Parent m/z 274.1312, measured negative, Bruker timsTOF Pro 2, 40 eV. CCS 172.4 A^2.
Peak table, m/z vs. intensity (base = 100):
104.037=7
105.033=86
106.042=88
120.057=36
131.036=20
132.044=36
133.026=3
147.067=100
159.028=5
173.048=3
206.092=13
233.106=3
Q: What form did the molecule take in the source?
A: [M-H]-
Q: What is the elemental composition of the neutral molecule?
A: C13H17N5O2
Q: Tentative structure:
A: Cn1cc(-c2n[nH]cc2C(=O)NC2CCOCC2)cn1
